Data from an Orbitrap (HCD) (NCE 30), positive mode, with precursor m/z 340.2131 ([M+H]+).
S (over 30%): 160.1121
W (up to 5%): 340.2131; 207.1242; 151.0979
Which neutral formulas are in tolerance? C19H25N5O (-0.3 ppm), C15H30FNO6 (+0.3 ppm), C11H27ClFN9 (-1.1 ppm), C18H29NO5 (+3.7 ppm); 10 CHNOPSFCl formulas within 5 ppm. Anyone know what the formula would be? C19H25N5O. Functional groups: amide, tertiary amine, benzene ring. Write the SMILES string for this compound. N1(C(C)C(=O)NC2CCCn3nc(C)nc32)CCc2ccccc2C1.
